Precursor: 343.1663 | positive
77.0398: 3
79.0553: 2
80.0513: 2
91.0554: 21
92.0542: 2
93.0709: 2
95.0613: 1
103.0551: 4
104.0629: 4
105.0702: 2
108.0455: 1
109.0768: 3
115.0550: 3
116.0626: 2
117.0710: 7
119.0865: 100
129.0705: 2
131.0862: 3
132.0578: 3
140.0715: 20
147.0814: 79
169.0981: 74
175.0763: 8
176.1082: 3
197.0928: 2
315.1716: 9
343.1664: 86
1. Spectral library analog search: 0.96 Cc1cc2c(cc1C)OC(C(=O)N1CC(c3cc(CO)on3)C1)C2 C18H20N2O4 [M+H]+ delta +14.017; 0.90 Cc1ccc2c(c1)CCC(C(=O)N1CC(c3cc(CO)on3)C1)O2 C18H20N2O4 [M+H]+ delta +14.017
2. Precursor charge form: [M+H]+
3. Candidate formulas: C12H22N8O2S (+1.1 ppm), C19H22N2O4 (+3.1 ppm), C13H31N2O2PS2 (+7.5 ppm), C18H25F2O2P (+8.8 ppm); 55 CHNOPSFCl formulas within 10 ppm
4. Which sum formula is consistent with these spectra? C19H22N2O4
5. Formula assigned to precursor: C19H23N2O4+
6. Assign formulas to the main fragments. 169.0981 C8H13N2O2+, 147.0814 C10H11O+, 140.0715 C7H10NO2+, 119.0865 C9H11+, 91.0554 C7H7+
7. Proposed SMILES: COCc1cc(C2CN(C(=O)C3Cc4cc(C)c(C)cc4O3)C2)no1
8. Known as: 3-[1-(5,6-dimethyl-2,3-dihydro-1-benzofuran-2-carbonyl)azetidin-3-yl]-5-(methoxymethyl)-1,2-oxazole
9. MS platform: Bruker timsTOF Pro 2
10. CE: 20/40/60 eV combined
11. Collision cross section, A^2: 190.3
